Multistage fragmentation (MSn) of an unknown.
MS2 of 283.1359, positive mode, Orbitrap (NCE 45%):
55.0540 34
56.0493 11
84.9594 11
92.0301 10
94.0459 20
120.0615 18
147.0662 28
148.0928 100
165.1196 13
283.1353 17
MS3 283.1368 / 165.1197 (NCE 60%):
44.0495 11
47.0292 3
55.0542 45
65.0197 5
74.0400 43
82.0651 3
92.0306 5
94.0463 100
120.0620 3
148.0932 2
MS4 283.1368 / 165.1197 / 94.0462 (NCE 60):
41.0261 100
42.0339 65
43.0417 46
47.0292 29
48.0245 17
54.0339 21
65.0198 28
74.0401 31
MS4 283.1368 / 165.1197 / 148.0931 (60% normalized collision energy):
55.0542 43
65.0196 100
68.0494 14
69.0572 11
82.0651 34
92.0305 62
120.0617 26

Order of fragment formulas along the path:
C13H17F2N4O+, minus C6H2N2O gives C7H15F2N2+, minus C4H9N gives C3H6F2N+
C13H17F2N4O+, minus C6H2N2O gives C7H15F2N2+, minus H3N gives C7H12F2N+
Q: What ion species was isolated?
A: [M+H]+
Q: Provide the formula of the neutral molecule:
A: C13H16F2N4O
Q: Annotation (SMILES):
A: C1CN(CC(F)F)CCC1NC(=O)c1ccc(C#N)[nH]1
